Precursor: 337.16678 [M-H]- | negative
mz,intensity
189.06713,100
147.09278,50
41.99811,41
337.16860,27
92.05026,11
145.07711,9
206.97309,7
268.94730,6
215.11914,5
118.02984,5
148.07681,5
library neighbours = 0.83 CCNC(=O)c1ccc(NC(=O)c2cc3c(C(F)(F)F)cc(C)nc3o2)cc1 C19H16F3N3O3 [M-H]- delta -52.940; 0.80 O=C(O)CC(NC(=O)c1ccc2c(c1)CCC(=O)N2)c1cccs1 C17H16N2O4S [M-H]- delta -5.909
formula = C19H22N4O2
smiles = c1(C2CCCN2C(=O)Nc2ccc(C(=O)NCC)cc2)cccnc1
instrument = Orbitrap ID-X
collision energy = NCE 30
